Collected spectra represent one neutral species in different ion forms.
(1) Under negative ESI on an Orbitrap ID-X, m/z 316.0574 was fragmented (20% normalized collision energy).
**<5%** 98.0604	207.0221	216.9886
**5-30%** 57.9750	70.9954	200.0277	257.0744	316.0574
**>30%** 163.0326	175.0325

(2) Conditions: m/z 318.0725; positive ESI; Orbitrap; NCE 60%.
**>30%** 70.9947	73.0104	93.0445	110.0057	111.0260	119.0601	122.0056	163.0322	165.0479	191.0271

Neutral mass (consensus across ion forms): 317.0647 from 316.0574 as [M-H]-; 317.0652 from 318.0725 as [M+H]+
FORMULA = C15H15N3OS2
FRAGMENTS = from the [M+H]+ precursor, 191.0271 C9H7N2OS+; 165.0479 C8H9N2S+; 163.0322 C8H7N2S+; 111.0260 C6H7S+; 110.0057 C5H4NS+
SMILES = Cc1nc(-n2cccc2)sc1C(=O)NCCc1ccsc1
